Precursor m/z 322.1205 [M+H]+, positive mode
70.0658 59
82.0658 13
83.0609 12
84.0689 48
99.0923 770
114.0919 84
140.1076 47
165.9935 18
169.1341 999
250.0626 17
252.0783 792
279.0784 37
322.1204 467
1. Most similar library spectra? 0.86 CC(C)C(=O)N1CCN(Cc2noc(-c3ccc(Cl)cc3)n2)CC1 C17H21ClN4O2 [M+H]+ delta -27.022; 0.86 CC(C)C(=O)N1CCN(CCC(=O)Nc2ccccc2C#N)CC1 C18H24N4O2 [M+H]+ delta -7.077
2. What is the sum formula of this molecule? C13H18F3N3OS
3. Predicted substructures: amide, tertiary amine, piperazine, thiazole, trifluoromethyl
4. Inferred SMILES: CC(C)C(=O)N1CCN(Cc2nc(C(F)(F)F)cs2)CC1
5. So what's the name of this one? 2-methyl-1-(4-{[4-(trifluoromethyl)-1,3-thiazol-2-yl]methyl}piperazin-1-yl)propan-1-one
6. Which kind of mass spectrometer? Bruker timsTOF Pro 2
7. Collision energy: 20/40/60 eV combined
8. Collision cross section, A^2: 175.6
